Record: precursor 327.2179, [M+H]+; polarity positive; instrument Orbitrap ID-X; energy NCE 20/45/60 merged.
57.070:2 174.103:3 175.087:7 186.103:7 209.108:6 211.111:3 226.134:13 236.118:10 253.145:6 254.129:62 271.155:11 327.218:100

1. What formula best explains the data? C19H26N4O
2. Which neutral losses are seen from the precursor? C4H8 (butene) to 271.155
3. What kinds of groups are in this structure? amide, pyridine, pyrrolidine
4. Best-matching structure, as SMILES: Cc1cc(C)c2ccc(N3CCC(C(=O)NC(C)(C)C)C3)nc2n1
